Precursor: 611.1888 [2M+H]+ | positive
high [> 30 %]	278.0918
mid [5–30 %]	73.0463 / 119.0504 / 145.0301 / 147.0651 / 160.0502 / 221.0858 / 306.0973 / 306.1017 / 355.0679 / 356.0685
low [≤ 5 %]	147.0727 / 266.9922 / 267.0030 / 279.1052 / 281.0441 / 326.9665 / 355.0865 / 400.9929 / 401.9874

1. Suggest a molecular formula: C16H11N5O2
2. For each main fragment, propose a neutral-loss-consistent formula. 306.0973 C16H12N5O2+, 145.0301 C9H5O2+, 119.0504 C8H7O+
3. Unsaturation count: 14
4. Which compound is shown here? N-[3-(1H-1,2,3,4-tetrazol-5-yl)phenyl]-1-benzofuran-2-carboxamide
5. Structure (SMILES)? O=C(Nc1cccc(-c2nn[nH]n2)c1)c1cc2ccccc2o1
6. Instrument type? Bruker timsTOF Pro 2
7. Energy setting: 40 eV
8. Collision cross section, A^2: 230.1
